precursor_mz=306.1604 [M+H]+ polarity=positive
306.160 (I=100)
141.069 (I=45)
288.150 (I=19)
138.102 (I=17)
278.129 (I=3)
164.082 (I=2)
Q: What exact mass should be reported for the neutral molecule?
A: 305.1528
Q: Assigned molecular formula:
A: C19H19N3O
Q: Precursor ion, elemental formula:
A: C19H20N3O+
Q: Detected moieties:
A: amide, benzene ring, pyrazole
Q: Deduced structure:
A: O=C(Cc1ccc2ccccc2c1)Nc1cc(C2CCC2)[nH]n1
Q: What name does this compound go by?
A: CDK5 inhibitor 20-223
Q: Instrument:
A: Orbitrap ID-X
Q: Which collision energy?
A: NCE 20
